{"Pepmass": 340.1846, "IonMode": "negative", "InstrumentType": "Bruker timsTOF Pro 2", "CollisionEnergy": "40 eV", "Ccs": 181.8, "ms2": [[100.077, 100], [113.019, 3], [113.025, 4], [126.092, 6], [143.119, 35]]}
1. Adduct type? [M-H]-
2. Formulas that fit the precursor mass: C17H25F2N3O2 (+1.2 ppm), C11H27N5O7 (+2.4 ppm), C15H30F2NO3P (-3.7 ppm), C14H29F2N3O2S (-8.7 ppm); 31 CHNOPSFCl formulas within 10 ppm
3. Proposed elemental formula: C17H25F2N3O2
4. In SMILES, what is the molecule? CCC(NC(=O)NC(C)CC(=O)NC(C)C)c1cc(F)ccc1F
